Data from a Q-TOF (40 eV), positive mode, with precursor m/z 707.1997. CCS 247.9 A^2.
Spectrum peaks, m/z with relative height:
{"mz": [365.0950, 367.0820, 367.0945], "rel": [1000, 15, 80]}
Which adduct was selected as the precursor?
[2M+Na]+
Chemical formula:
C15H19FN2O4S
Molecular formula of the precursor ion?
C30H38F2N4NaO8S2+
